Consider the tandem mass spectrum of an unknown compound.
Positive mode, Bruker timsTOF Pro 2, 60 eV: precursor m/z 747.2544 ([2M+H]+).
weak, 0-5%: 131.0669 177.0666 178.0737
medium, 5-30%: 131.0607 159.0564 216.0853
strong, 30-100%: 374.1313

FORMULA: C19H17F2N3O3
SMILES: c1ccc2c(CC(=O)N(CCC(=O)O)Cc3cccc(F)c3F)c[nH]c2n1
